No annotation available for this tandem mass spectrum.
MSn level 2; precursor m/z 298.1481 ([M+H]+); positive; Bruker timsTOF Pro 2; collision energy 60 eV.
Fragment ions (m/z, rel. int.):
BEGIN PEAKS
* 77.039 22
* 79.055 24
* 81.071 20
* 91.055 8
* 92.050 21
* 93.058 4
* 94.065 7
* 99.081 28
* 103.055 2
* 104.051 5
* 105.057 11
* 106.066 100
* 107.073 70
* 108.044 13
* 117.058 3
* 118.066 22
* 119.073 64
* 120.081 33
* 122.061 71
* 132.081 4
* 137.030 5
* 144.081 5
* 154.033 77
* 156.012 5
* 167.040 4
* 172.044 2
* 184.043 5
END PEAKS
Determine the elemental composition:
C15H23NO3S
Structure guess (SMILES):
CCS(=O)(=O)c1ccc(N(C)CC2CCOCC2)cc1
